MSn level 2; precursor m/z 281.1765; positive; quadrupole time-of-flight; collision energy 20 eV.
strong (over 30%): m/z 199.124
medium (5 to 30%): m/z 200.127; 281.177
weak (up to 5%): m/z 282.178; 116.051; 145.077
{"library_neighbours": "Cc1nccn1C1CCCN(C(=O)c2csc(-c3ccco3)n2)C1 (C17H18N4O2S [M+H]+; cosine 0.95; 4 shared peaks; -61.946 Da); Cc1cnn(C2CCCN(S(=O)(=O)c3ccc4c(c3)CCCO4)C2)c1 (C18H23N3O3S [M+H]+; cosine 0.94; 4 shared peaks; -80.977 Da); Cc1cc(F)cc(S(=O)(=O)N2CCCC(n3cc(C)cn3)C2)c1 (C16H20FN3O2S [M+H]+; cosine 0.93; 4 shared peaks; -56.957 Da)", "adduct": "[M+H]+", "neutral_mass": "280.1688", "formula": "C17H20N4", "fragments": "199.124 C13H15N2+", "smiles": "Cc1cnn(CC2CCCN2Cc2ccccc2C#N)c1"}
